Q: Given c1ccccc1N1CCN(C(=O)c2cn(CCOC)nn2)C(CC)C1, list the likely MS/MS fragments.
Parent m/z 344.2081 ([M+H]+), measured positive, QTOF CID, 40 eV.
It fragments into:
major (30-100%):
68.0496 [C4H6N+],96.0447 [C5H6NO+],106.0656 [C7H8N+],111.0558 [C5H7N2O+],120.0810 [C8H10N+],128.0709,130.0656 [C9H8N+],132.0812 [C9H10N+],136.0758,160.0995 [C10H12N2+]
moderate (5-30%):
88.0759,104.0499 [C7H6N+],118.0653 [C8H8N+],144.0810 [C10H10N+],156.1018,160.1118 [C11H14N+]
CCS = 186.1
